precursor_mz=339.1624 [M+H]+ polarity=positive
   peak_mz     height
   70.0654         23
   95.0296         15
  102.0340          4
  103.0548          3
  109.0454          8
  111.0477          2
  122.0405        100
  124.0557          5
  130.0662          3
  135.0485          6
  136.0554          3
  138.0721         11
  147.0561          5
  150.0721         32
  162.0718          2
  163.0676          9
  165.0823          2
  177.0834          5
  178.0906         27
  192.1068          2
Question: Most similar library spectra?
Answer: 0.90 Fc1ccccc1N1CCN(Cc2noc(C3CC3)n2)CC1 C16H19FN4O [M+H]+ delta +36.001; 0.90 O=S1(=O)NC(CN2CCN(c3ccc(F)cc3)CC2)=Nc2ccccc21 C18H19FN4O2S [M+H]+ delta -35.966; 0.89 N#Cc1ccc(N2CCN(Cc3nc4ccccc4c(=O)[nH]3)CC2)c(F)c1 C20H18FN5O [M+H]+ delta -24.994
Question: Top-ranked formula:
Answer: C19H19FN4O
Question: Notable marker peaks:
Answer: 109.0454 = fluorobenzyl
Question: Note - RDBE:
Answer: 12
Question: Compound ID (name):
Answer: 2-{[4-(2-fluorophenyl)piperazin-1-yl]methyl}-3,4-dihydroquinazolin-4-one
Question: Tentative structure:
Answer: c1(F)ccccc1N1CCN(Cc2nc3ccccc3c(=O)[nH]2)CC1
Question: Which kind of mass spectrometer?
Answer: Bruker timsTOF Pro 2
Question: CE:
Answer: 60 eV
Question: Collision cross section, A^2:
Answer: 181.8
